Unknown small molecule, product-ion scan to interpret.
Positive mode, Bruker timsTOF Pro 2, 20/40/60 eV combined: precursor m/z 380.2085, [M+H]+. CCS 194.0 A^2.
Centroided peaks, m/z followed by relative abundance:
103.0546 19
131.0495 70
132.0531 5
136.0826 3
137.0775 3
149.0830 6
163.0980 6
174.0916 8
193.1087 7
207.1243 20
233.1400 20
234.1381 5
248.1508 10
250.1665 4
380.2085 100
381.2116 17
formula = C21H25N5O2
smiles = O=C(C1Cc2ccccc21)N1CCN(c2cc(N3CCOCC3)ncn2)CC1
